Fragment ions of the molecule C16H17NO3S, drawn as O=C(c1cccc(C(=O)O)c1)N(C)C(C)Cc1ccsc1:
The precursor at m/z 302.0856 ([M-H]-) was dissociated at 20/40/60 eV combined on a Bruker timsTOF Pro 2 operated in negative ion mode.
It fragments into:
{"peaks": [
  {"mz": 302.0858, "intensity": 1000},
  {"mz": 258.0959, "intensity": 34},
  {"mz": 201.0383, "intensity": 548},
  {"mz": 199.0226, "intensity": 219},
  {"mz": 180.0494, "intensity": 250},
  {"mz": 173.0427, "intensity": 31},
  {"mz": 160.0763, "intensity": 61},
  {"mz": 134.0610, "intensity": 183},
  {"mz": 123.0268, "intensity": 132},
  {"mz": 122.9902, "intensity": 41},
  {"mz": 77.0399, "intensity": 57}
]}
